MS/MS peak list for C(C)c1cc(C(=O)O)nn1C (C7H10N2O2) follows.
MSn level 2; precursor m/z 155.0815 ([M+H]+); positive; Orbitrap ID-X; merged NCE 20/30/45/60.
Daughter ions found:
41.038|0.02
42.034|0.09
53.026|0.02
54.034|0.10
67.041|0.03
68.049|0.04
81.044|0.10 (C4H5N2+)
94.052|0.04 (C5H6N2+)
95.024|0.04 (C4H3N2O+)
109.076|0.10 (C6H9N2+)
113.034|0.04 (C4H5N2O2+)
137.071|0.40 (C7H9N2O+)
140.058|0.04 (C6H8N2O2+)
155.081|1.00 (C7H11N2O2+)
